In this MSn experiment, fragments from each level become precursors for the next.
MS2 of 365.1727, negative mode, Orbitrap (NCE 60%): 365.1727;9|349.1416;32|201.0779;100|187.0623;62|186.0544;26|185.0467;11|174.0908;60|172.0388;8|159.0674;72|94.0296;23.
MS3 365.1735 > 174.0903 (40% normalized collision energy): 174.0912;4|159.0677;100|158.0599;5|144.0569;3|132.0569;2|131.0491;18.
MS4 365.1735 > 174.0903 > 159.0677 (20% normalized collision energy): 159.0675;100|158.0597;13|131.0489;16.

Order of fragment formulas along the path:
C19H21N6O2- -(C10H11N2O2)-> C9H10N4- -(CH3)-> C8H7N4-
1. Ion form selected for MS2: [M-H]-
2. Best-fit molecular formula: C19H22N6O2
3. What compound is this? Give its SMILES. CN(C)c1nc2ccc(NC(=O)c3cncc(N4CCOCC4)c3)cc2[nH]1
